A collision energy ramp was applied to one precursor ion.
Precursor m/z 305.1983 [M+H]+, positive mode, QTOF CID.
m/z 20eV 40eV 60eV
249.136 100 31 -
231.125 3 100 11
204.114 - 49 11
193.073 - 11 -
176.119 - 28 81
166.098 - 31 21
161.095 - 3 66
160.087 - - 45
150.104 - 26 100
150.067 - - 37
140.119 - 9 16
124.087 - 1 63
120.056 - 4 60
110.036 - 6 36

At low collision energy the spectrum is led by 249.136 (C12H17N4O2+); at high energy, 150.104 (C8H12N3+) takes over.
FRAGMENTS	249.136 C12H17N4O2+; 231.125 C12H15N4O+; 204.114 C11H14N3O+; 193.073 C8H9N4O2+; 176.119 C10H14N3+; 166.098 C8H12N3O+; 150.104 C8H12N3+; 140.119 C7H14N3+
FORMULA	C16H24N4O2
SMILES	Cc1cnoc1C(=O)Nc1cc(C(C)(C)C)nn1C(C)(C)C
